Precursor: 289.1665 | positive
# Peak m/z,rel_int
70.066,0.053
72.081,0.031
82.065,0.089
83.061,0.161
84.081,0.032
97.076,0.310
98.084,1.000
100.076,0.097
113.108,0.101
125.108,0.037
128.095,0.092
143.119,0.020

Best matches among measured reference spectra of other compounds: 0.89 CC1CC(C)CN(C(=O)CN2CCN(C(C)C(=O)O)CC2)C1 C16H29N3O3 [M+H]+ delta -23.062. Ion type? [M+H]+. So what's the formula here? C15H20N4O2. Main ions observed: 128.095 C6H12N2O+; 113.108 C6H13N2+; 100.076 C5H10NO+; 98.084 C5H10N2+; 97.076 C5H9N2+; 83.061 C4H7N2+; 82.065 C5H8N+; 70.066 C4H8N+. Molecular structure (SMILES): C1C(CCO)NCCN1Cc1nc(-c2ccccc2)no1. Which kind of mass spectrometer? Bruker timsTOF Pro 2. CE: 60 eV. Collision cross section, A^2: 169.9.
